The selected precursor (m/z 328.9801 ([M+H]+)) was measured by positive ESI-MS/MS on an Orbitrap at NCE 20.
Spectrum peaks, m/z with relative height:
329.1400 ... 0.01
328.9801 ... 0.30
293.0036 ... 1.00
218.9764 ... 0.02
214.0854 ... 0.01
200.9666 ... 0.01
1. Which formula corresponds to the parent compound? C11H10BrClN4O
2. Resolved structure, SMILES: Cc1c(Br)c(C(=O)Nc2cccnc2Cl)nn1C
